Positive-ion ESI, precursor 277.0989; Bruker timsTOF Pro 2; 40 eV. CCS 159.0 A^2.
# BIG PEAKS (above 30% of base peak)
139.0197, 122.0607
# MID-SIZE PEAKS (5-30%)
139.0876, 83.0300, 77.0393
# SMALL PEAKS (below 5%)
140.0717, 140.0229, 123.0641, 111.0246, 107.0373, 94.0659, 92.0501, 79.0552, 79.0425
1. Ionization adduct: [M+H]+
2. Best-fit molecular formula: C14H13FN2O3
3. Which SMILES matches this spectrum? COc1cccc(CNC(=O)c2c(O)cccc2F)n1
4. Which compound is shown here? 2-fluoro-6-hydroxy-N-[(6-methoxypyridin-2-yl)methyl]benzamide
